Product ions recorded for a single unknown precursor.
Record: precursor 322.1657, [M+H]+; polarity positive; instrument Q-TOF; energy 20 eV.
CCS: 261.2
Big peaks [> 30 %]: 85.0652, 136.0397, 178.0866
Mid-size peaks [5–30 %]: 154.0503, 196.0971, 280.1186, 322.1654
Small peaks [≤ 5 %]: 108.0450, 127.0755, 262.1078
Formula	C17H23NO5
Name	3-[2-(oxan-2-yl)acetamido]-4-(propan-2-yloxy)benzoic acid
Smiles	CC(C)Oc1ccc(C(=O)O)cc1NC(=O)CC1CCCCO1
